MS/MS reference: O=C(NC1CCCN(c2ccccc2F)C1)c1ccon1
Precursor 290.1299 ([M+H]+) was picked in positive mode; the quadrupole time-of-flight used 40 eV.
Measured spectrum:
96.009 21 C4H2NO2+
122.041 47 C7H5FN+
124.057 18 C7H7FN+
136.057 20 C8H7FN+
150.072 39 C9H9FN+
176.088 13 C11H11FN+
178.104 100 C11H13FN+
179.082 11 C9H11N2O2+
